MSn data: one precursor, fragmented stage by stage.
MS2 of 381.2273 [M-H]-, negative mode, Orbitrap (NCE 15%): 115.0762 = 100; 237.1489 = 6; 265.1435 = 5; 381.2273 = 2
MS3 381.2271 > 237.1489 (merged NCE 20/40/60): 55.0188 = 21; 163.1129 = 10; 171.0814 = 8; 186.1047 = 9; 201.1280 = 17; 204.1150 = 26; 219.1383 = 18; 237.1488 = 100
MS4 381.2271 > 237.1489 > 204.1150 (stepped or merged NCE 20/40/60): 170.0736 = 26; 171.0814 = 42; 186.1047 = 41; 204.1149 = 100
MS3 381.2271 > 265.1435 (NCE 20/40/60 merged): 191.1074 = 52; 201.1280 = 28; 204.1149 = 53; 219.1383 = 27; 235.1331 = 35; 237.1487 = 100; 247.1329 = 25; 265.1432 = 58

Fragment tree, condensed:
C21H33O6- -(C7H12O3)-> C14H21O3- -(CH5O)-> C13H16O2-
C21H33O6- -(C6H12O2)-> C15H21O4-
Formula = C21H34O6
Smiles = CCCCCC(=O)OC1C=C2COC(O)C2(O)C2(C)C(O)CCC(C)(C)C12
